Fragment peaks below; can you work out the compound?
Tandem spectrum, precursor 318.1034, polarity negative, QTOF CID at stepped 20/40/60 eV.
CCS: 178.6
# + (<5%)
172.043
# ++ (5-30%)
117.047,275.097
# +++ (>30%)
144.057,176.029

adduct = [M-H]-
neutral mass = 319.1103
precursor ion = C14H16N5O2S-
fragments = 275.097 C13H15N4OS-; 176.029 C8H6N3S-; 144.057 C8H6N3-
neutral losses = CHNO (isocyanic acid) to 275.097
formula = C14H17N5O2S
rdbe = 9
groups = amide, urea, thioether, benzene ring
smiles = n1ncn(-c2ccccc2)c1SC(C(=O)NC(N)=O)C(C)C
name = {3-methyl-2-[(4-phenyl-4H-1,2,4-triazol-3-yl)sulfanyl]butanoyl}urea
